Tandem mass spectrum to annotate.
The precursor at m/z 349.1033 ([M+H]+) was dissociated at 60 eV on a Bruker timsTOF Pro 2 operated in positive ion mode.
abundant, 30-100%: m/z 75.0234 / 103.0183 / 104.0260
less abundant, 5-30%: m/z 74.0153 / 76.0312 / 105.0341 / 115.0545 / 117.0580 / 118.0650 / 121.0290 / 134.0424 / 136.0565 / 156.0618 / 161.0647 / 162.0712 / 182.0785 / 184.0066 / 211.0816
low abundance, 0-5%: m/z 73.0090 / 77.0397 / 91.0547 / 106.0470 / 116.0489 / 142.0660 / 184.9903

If [M+H]+ is correct, the neutral compound is 349.1033 - 1.0073 = 348.0960 Da.
Mass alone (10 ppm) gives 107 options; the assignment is C14H18F2N2O4S, error +1.4 ppm, RDBE 6.
Fragments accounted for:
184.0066 C7H6NO3S+, loss of C7H13F2NO
182.0785 C10H10F2N+, loss of C4H9NO4S
162.0712 C10H9FN+, loss of C4H10FNO4S
118.0650 C8H8N+, loss of C6H11F2NO4S
104.0260 C7H4O+, loss of C7H15F2N2O3S
103.0183 C7H3O+, loss of C7H16F2N2O3S
76.0312 C6H4+, loss of C8H15F2N2O4S
75.0234 C6H3+, loss of C8H16F2N2O4S
74.0153 C6H2+, loss of C8H17F2N2O4S
So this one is 4-[(3R,4S)-3,4-difluoropyrrolidine-1-carbonyl]-N-(1-hydroxypropan-2-yl)benzene-1-sulfonamide, C14H18F2N2O4S, with SMILES CC(CO)NS(=O)(=O)c1ccc(C(=O)N2CC(F)C(F)C2)cc1.
